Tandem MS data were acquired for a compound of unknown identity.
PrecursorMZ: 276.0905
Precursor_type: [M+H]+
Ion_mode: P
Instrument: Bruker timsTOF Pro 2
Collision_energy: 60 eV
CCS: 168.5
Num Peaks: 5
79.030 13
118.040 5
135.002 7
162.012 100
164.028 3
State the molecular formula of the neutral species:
C12H13N5OS
Structure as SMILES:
n1cc(C(=O)NC2CCNC2)sc1-c1ncccn1
